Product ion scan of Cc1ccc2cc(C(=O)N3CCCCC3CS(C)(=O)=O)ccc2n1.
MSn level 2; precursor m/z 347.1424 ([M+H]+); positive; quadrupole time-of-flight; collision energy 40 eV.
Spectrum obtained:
LARGE [>30%] | 157.089
MEDIUM [5-30%] | 143.074 [C10H9N+]; 170.061 [C11H8NO+]; 170.097; 184.113; 239.155 [C16H19N2+]; 267.150 [C17H19N2O+]; 347.143 [C18H23N2O3S+]
